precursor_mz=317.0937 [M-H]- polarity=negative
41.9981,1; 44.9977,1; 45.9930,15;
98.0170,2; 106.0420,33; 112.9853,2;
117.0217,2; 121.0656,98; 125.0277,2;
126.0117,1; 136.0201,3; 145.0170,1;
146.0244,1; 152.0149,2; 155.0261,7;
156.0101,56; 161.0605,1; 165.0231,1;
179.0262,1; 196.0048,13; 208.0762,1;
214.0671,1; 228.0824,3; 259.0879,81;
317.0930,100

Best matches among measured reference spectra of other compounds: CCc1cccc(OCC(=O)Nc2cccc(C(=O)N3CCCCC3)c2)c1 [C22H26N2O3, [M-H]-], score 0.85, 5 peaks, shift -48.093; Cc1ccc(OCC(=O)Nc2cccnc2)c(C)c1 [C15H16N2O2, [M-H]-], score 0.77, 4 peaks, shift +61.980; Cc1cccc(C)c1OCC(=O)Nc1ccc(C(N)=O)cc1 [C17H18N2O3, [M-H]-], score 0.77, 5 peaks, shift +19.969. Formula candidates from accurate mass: C16H15FN2O4 (-1.9 ppm), C9H12F2N8O3 (+2.9 ppm), C16H21ClF2S (-3.4 ppm); 36 CHNOPSFCl formulas within 5 ppm. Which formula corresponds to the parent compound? C16H15FN2O4. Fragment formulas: 259.0879 C14H12FN2O2-; 196.0048 C8H3FNO4-; 121.0656 C8H9O-; 106.0420 C7H6O-; 45.9930 NO2-. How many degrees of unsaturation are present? 10. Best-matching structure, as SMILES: C(Oc1ccc(CC)cc1)C(=O)Nc1ccc(F)c([N+](=O)[O-])c1. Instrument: Orbitrap ID-X. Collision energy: merged NCE 20/30/60.
